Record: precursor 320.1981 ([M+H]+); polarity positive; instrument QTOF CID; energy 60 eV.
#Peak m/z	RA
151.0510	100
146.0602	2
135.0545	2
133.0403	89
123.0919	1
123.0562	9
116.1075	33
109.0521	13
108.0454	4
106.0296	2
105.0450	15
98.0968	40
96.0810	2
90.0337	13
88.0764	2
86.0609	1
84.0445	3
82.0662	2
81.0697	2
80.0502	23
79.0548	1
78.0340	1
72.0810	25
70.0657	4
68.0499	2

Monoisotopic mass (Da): 319.1896. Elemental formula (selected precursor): C17H26N3O3+. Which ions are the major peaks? 151.0510 C7H7N2O2+; 133.0403 C7H5N2O+; 98.0968 C6H12N+. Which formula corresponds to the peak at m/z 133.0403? C7H5N2O+. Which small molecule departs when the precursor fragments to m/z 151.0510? C10H19NO. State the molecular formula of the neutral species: C17H25N3O3. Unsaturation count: 7. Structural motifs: urea, pyridine. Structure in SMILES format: CC1CN(C(=O)NCc2ccnc(OCC3CC3)c2)CCCO1.
